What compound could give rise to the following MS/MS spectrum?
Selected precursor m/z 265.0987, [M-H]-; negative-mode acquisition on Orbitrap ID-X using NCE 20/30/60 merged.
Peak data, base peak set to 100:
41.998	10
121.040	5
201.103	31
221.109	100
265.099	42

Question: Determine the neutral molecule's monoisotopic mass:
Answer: 266.1067
Question: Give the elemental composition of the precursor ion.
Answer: C13H14FN2O3-
Question: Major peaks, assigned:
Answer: 221.109 C12H14FN2O-; 201.103 C12H13N2O-; 41.998 CNO-
Question: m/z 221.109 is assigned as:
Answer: C12H14FN2O-
Question: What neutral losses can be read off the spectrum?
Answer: CO2 (carbon dioxide) to 221.109
Question: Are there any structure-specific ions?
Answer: 41.998 = cyanate
Question: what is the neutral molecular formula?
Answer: C13H15FN2O3
Question: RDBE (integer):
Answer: 7
Question: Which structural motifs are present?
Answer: carboxylic acid; amide; pyridine
Question: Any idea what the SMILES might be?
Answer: O=C(O)c1cncc(C(=O)NC2CCCCC2F)c1
